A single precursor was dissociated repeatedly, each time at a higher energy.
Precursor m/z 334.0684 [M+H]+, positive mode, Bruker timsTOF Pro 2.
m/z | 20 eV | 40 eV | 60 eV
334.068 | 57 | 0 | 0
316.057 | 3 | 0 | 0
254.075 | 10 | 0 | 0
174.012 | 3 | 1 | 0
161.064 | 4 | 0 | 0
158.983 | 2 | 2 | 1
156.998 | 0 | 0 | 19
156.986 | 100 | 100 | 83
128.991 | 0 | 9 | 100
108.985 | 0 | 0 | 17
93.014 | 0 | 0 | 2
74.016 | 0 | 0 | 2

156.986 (C7H3ClFO+) dominates at low energy and 128.991 (C6H3ClF+) at high energy.
1. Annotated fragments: 156.986 C7H3ClFO+; 128.991 C6H3ClF+
2. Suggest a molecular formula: C14H17ClFNO3S
3. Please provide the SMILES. CS(=O)(=O)C1CCCCC1NC(=O)c1ccc(F)cc1Cl
